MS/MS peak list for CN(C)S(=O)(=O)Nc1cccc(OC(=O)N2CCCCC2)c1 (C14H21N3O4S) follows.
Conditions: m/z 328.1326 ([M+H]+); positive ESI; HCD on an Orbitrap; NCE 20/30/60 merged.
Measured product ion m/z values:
112.0753 100 C6H10NO+
69.0695 57 C5H9+
328.1332 16 C14H22N3O4S+
283.0756 5 C12H15N2O4S+
41.0384 5 C3H5+
46.0649 3 C2H8N+
